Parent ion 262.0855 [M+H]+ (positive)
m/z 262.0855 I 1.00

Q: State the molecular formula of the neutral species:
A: C12H12ClN5
Q: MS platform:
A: Orbitrap ID-X
Q: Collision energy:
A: 20% (normalized)
